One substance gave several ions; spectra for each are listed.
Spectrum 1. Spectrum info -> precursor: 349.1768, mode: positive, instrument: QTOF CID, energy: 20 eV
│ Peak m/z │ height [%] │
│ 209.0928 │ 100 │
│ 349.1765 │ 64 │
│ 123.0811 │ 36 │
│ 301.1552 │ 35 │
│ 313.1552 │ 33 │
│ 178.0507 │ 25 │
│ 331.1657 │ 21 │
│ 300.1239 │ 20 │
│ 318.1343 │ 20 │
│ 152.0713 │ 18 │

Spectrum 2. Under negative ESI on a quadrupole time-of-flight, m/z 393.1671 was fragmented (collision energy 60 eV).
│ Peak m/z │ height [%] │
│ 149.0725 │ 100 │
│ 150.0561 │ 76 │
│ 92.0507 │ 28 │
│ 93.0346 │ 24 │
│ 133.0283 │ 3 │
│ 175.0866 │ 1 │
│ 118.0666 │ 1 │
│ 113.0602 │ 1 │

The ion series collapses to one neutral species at 348.1695 from 349.1768 as [M+H]+; 348.1689 from 393.1671 as [M+HCOO]-.
Which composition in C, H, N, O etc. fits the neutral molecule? C18H24N2O5. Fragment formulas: from the [M+HCOO]- precursor, 150.0561 C8H8NO2-; 149.0725 C8H9N2O-; 93.0346 C6H5O-; 92.0507 C6H6N-. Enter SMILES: CNC(=O)c1cccc(OCC(=O)NC2CC(O)C23CCOCC3)c1.
